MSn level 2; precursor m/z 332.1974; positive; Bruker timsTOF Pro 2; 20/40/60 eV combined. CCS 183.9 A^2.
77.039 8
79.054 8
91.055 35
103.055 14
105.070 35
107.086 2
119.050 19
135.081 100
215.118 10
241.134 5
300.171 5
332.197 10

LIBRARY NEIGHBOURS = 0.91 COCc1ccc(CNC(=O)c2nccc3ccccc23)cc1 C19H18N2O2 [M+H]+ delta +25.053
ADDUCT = [M+H]+
CANDIDATE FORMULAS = C18H25N3O3 (+1.6 ppm), C16H30NO4P (-3.4 ppm), C14H29F3NO2P (+4.0 ppm), C12H27F2N3O5 (-5.3 ppm); 23 CHNOPSFCl formulas within 10 ppm
FORMULA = C18H25N3O3
NEUTRAL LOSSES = CH4O (methanol) to 300.171
SMILES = C(NC1COCC1Oc1cnn(CC)c1)c1ccc(COC)cc1
